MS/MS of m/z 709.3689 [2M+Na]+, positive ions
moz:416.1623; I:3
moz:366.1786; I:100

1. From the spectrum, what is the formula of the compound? C19H25N3O3
2. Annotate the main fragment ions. 366.1786 C19H25N3NaO3+
3. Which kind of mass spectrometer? Bruker timsTOF Pro 2
4. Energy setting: 20 eV
5. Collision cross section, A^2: 263.8
